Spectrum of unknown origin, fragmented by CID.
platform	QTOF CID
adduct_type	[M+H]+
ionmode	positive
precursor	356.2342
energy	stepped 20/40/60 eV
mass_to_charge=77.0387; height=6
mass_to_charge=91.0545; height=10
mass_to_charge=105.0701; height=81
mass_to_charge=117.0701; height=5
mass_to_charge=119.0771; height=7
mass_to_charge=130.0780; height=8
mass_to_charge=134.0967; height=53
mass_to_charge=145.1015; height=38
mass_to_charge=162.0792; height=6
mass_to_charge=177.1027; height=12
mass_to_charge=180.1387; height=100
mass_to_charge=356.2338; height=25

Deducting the [M+H]+ adduct from the precursor gives 356.2342 - 1.0073 = 355.2269 Da.
Candidate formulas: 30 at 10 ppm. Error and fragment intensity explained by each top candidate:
C18H30FN3O3 -0.6 ppm, 98%
C21H29N3O2 +2.7 ppm, 98%
C18H33N3O2S -6.8 ppm, 98%
Candidate C21H29N3O2 preferred (+2.7 ppm, RDBE 9); candidates such as C18H30FN3O3 achieve the same coverage only with more heteroatom kinds.
Fragment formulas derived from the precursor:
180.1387 C11H18NO+, loss of C10H12N2O
177.1027 C10H13N2O+, loss of C11H17NO
145.1015 C11H13+, loss of C10H17N3O2
134.0967 C9H12N+, loss of C12H18N2O2
105.0701 C8H9+, loss of C13H21N3O2
Note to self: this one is N(CC(CO)Cc1ccc(C)cc1)C(=O)NCc1cccc(N(C)C)c1, C21H29N3O2.
